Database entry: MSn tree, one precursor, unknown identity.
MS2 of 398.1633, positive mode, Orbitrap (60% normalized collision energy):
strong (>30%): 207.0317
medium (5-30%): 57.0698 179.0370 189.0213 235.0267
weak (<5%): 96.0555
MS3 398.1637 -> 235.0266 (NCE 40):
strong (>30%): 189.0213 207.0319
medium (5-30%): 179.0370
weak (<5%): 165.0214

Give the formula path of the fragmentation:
C22H25ClN3O2+ -(C11H17N)-> C11H8ClN2O2+
adduct	[M+H]+
formula	C22H24ClN3O2
smiles	Cc1cccc(NC(=O)CCc2nc3cc(Cl)ccc3n(CC(C)C)c2=O)c1
